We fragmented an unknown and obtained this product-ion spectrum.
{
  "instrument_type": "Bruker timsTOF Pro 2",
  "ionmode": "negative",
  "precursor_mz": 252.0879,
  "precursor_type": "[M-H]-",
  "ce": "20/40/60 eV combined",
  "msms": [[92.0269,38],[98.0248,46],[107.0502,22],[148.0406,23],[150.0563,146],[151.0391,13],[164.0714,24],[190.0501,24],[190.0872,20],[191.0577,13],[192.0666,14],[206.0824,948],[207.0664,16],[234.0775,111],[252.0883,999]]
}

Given [M-H]-, one obtains M = 252.0879 + 1.0073 = 253.0952 Da.
Tolerance 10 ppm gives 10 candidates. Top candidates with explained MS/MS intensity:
C12H15NO5 +0.6 ppm, 98%
C10H17F2NO2S +1.5 ppm, 85%
C7H16ClN5O3 +4.0 ppm, 99%
C10H12FN5O2 -9.2 ppm, 25%
Tie-break: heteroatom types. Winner C12H15NO5 (+0.6 ppm, RDBE 6); runner-up C7H16ClN5O3 needs more element kinds.
What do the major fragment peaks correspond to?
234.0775 C12H12NO4-, loss of water (H2O)
206.0824 C11H12NO3-, loss of formic acid (or H2O + CO) (CH2O2)
150.0563 C8H8NO2-, loss of C4H6O3
98.0248 C4H4NO2-, loss of C8H10O3
92.0269 C6H4O-, loss of C6H10NO4
Here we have 2-hydroxy-3-[(3-methoxyphenyl)formamido]-2-methylpropanoic acid, C12H15NO5, whose SMILES is O=C(O)C(C)(O)CNC(=O)c1cccc(OC)c1.
